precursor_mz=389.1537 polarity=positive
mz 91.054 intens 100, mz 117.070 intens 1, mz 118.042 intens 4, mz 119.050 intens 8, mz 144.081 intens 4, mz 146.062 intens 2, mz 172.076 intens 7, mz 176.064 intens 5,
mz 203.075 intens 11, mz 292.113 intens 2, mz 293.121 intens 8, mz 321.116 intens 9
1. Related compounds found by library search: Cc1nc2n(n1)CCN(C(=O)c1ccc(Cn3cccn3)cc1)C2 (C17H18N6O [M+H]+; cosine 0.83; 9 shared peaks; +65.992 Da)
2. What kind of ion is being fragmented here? [M+H]+
3. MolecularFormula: C18H18F2N6O2
4. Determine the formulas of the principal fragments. 321.116 C15H15F2N4O2+, 293.121 C14H15F2N4O+, 203.075 C7H9F2N4O+, 176.064 C6H8F2N3O+, 172.076 C11H10NO+, 144.081 C10H10N+, 119.050 C8H7O+, 91.054 C7H7+
5. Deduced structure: FC(F)Cn1nc2n(c1=O)CCN(C(=O)c1ccc(Cn3cccn3)cc1)C2
6. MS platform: Bruker timsTOF Pro 2
7. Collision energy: 40 eV
8. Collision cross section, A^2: 179.6
